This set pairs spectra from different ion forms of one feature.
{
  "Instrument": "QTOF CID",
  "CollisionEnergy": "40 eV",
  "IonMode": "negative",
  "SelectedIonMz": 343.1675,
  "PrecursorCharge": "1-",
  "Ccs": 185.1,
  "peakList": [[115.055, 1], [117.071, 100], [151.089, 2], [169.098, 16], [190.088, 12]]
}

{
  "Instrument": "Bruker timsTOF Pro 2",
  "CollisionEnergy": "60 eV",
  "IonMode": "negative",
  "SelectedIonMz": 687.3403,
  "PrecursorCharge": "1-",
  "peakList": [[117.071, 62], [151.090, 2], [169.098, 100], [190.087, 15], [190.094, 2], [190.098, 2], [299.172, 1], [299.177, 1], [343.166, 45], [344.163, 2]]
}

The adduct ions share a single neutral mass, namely 344.1748 from 343.1675 as [M-H]-; 344.1738 from 687.3403 as [2M-H]-.
FORMULA: C19H24N2O4
FRAGMENTS: from the [2M-H]- precursor, 343.166 C19H23N2O4-, 190.087 C11H12NO2-, 169.098 C8H13N2O2-, 117.071 C9H9-
SMILES: O=C(O)C1CN(C(=O)CN2CCCCCC2=O)CC1c1ccccc1
NAME: rac-(3R,4R)-1-[2-(2-oxoazepan-1-yl)acetyl]-4-phenylpyrrolidine-3-carboxylic acid
